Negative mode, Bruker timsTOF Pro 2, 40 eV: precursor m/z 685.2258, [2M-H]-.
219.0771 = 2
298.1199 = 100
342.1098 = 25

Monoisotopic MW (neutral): 343.1168. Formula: C17H17N3O5. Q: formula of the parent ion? C34H33N6O10-. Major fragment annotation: 342.1098 C17H16N3O5-, 298.1199 C16H16N3O3-. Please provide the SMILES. c1occc1C(=O)N1CCC(NC(=O)c2cccc(C(=O)O)n2)CC1.
